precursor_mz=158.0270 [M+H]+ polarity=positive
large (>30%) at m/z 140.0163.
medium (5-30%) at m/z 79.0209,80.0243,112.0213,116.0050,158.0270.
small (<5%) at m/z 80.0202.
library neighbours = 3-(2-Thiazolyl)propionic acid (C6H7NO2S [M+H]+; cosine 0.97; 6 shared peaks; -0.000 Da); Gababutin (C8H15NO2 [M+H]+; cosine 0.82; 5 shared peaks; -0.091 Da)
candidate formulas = C6H7NO2S (-0.2 ppm), C4HF2N5 (-1.8 ppm)
formula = C6H7NO2S
neutral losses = H2O (water) to 140.0163, CH2O2 (formic acid (or H2O + CO)) to 112.0213
smiles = O=C(O)CCc1cscn1
name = 3-(1,3-thiazol-4-yl)propanoic acid
instrument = Orbitrap ID-X
collision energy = NCE 20
